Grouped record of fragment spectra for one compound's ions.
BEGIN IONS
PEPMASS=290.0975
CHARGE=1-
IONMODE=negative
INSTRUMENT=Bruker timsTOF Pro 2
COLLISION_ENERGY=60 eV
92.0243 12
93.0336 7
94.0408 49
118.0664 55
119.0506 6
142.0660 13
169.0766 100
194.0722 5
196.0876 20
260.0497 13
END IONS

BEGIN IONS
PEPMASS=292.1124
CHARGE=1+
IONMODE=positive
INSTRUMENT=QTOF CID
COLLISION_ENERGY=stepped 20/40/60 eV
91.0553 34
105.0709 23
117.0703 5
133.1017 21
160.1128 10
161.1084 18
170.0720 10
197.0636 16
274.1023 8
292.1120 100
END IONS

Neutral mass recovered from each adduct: 291.1048 from 290.0975 as [M-H]-, 291.1051 from 292.1124 as [M+H]+.
What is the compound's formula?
C14H17N3O2S
Base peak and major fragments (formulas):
from the [M-H]- precursor, 260.0497 C12H10N3O2S-, 94.0408 C4H4N3-, 92.0243 C4H2N3-
Predicted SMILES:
c1cc(C(C)CC)ccc1S(=O)(=O)Nc1cnccn1
